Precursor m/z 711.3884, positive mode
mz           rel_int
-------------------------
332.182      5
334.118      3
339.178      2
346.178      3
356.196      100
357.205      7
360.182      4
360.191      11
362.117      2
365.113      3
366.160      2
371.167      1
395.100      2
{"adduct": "[2M+H]+", "formula": "C20H25N3O3", "fragments": "356.196 C20H26N3O3+", "groups": "amide; piperazine; pyrrolidine; furan", "smiles": "Cc1oc(C)c(C(=O)N2CC3CC2CN3C(=O)c2cc(C)n(C)c2)c1C", "instrument": "Bruker timsTOF Pro 2", "collision_energy": "20 eV", "ccs": "258.0"}
